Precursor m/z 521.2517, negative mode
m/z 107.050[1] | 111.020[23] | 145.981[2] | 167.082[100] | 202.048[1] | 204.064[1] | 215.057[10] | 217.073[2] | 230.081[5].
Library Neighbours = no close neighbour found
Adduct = [M-H]-
Formula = C27H34N6O5
Fragments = 215.057 C10H7N4O2-; 167.082 C8H11N2O2-
Smiles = COc1cc2nc(N3CCN(C(=O)OCc4ccccc4)C(C(=O)NC(C)(C)C)C3)nc(N)c2cc1OC
Instrument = Orbitrap ID-X
Collision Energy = NCE 60
